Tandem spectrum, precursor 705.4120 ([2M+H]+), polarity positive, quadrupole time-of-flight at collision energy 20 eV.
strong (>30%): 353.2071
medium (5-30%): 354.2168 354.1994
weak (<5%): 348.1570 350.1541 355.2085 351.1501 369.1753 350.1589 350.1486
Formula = C19H24N6O
Fragments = 353.2071 C19H25N6O+
